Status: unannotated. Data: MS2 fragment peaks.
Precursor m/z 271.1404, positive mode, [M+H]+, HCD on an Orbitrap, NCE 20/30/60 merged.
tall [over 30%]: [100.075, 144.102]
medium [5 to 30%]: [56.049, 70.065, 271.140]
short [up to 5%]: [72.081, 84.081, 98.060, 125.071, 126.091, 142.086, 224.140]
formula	C11H18N4O4
name	Morinidazole (R enantiomer)
smiles	Cc1ncc([N+](=O)[O-])n1CC(O)CN1CCOCC1
